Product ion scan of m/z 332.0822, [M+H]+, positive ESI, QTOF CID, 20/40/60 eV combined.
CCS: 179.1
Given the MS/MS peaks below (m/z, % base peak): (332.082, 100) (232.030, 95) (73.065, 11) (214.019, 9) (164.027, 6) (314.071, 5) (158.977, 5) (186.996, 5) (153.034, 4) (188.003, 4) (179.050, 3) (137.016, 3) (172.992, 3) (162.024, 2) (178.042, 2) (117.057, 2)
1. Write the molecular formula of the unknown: C15H19Cl2NO3
2. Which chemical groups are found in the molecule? amide, alcohol, benzene ring, morpholine, aryl chloride
3. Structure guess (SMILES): CC(C)(CO)C(=O)N1CCOC(c2ccc(Cl)c(Cl)c2)C1
